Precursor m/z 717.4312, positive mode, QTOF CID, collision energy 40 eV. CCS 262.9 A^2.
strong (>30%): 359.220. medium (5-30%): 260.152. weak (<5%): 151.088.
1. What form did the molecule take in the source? [2M+H]+
2. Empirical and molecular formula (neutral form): C18H26N6O2
3. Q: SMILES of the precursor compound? COC1CC(c2nnc3n2CCC3)N(C(=O)c2cnn(C(C)(C)C)c2)C1
